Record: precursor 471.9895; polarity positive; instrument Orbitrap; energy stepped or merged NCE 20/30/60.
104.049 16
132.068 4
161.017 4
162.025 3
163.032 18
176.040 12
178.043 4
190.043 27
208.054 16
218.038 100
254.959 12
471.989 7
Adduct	[M+H]+
Neutral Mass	470.9823
Formula	C19H14BrN5OS2
Fragments	254.959 C9H8BrN2S+, 218.038 C10H8N3OS+, 190.043 C9H8N3S+, 176.040 C9H8N2S+, 161.017 C8H5N2S+
Groups	amide; thioether; benzene ring; thiazole; aryl bromide
Smiles	O=C(CSc1ncn(-c2ccccc2)n1)Nc1nc(-c2ccc(Br)cc2)cs1
